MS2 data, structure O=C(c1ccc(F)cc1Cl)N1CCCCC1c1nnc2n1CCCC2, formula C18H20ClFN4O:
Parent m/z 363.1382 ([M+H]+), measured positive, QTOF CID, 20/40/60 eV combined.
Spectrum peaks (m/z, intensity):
Abundant | 363.1399 156.9857
Less abundant | 280.0656 128.9907 124.0874
Low abundance | 240.0598
